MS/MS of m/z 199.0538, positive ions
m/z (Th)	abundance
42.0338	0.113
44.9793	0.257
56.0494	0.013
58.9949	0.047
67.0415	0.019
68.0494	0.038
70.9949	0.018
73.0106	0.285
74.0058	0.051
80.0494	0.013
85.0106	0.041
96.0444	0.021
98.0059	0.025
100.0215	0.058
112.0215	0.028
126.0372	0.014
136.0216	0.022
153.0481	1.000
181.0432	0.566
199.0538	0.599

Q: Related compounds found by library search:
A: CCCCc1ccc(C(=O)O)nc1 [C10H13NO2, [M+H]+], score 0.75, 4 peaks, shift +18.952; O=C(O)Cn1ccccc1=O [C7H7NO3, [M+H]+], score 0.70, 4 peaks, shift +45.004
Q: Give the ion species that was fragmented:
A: [M+H]+
Q: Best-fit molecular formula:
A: C8H10N2O2S
Q: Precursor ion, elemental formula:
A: C8H11N2O2S+
Q: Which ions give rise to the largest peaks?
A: 181.0432 C8H9N2OS+, 153.0481 C7H9N2S+, 100.0215 C4H6NS+, 42.0338 C2H4N+
Q: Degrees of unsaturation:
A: 5
Q: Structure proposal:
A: Cc1nsc(NC2CC2)c1C(=O)O
Q: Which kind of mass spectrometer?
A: Orbitrap ID-X, MSn scans merged into one pseudo-MS2
Q: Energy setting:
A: merged NCE 20/30/40/60
